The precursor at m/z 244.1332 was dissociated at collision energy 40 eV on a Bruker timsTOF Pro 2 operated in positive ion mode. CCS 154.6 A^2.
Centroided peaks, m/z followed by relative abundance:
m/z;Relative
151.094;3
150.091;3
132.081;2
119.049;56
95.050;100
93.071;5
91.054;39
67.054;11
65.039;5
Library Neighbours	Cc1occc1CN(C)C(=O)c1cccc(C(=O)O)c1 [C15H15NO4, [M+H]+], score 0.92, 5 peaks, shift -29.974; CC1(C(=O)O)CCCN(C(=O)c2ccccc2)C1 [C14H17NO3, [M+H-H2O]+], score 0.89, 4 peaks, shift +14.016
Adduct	[M+H]+
Candidate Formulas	C15H17NO2 (0.0 ppm), C8H17N7S (-2.8 ppm), C10H18ClN5 (+3.5 ppm), C10H17F4NO (+5.3 ppm); 10 CHNOPSFCl formulas within 10 ppm
Formula	C15H17NO2
Smiles	c1ccoc1C(C)N(C)C(=O)c1ccc(C)cc1
Name	N-[1-(furan-2-yl)ethyl]-N,4-dimethylbenzamide
